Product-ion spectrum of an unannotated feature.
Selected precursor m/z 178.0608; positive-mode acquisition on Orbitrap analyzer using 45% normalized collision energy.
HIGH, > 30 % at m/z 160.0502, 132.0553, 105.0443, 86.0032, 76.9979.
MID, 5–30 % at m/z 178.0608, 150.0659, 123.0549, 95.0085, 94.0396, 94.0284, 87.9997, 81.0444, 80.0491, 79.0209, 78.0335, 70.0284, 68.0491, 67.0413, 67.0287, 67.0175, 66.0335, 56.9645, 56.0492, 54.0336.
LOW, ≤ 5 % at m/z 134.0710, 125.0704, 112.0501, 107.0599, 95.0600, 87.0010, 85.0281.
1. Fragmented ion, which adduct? [M+H]+
2. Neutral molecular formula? C8H7N3O2
3. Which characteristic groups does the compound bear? carboxylic acid, pyrazole, pyrimidine
4. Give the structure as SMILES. Cc1c(C(=O)O)cnc2ccnn12
